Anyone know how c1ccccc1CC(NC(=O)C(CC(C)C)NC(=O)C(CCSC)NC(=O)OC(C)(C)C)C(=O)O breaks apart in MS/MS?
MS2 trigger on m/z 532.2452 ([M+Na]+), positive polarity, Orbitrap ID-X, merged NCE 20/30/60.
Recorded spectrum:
over 30%: [432.194 188.068 285.125]
5 to 30%: [172.040 126.035 532.246 476.185 154.084 267.114]
